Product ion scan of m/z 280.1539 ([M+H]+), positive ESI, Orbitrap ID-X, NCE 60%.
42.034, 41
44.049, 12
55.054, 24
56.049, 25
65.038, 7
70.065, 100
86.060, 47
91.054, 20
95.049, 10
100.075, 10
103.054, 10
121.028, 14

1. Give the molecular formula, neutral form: C15H21NO4
2. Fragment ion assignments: 121.028 C7H5O2+; 91.054 C7H7+; 86.060 C4H8NO+; 70.065 C4H8N+; 56.049 C3H6N+; 55.054 C4H7+; 44.049 C2H6N+; 42.034 C2H4N+
3. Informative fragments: 100.075 = methylene-morpholinium
4. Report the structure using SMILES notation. CCC1COCCN1CCOc1cccc(C(=O)O)c1
